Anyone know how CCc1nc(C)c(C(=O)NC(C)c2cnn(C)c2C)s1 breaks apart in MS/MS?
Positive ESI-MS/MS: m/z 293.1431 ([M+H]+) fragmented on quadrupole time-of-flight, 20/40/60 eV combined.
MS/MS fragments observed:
293.144[21] [C14H21N4OS+] | 197.075[2] [C9H13N2OS+] | 173.056[2]
171.059[26] [C7H11N2OS+] | 154.033[11] [C7H8NOS+] | 128.054[6] [C6H10NS+]
126.038[7] [C6H8NS+] | 123.092[100] [C7H11N2+] | 113.030[6] [C5H7NS+]
97.076[5] [C5H9N2+] | 82.065[3] | 70.995[3]
CCS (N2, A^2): 177.3
